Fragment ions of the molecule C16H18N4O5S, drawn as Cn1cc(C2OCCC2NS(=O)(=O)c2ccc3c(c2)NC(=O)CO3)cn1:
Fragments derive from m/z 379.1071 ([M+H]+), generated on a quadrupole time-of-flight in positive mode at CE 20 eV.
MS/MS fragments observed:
mz <- c(83.0601, 84.0442, 150.1024, 151.0876, 167.1057, 196.0064, 212.0016, 297.0544, 299.0530, 349.0968, 361.0969, 379.1072)
rel <- c(0.07, 0.22, 0.17, 0.09, 0.79, 0.37, 0.46, 0.86, 0.06, 0.11, 0.06, 1.00)
assignment <- c("C4H7N2+", "C4H6NO+", "C8H12N3+", "C8H11N2O+", NA, "C8H6NO3S+", "C8H6NO4S+", "C12H13N2O5S+", NA, "C15H17N4O4S+", "C16H17N4O4S+", "C16H19N4O5S+")
